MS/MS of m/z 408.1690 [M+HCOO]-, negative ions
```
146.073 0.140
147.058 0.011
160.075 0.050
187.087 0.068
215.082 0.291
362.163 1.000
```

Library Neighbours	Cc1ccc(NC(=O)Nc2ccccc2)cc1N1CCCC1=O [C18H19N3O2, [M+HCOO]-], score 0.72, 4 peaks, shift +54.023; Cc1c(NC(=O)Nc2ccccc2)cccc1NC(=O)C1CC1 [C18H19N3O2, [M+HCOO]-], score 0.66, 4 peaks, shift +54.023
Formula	C20H21N5O2
Smiles	Cc1nn(C)c2ncc(C(=O)NCc3cccc(NC(=O)C4CC4)c3)cc12
Instrument	Bruker timsTOF Pro 2
Collision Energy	20/40/60 eV combined
Ccs	203.6
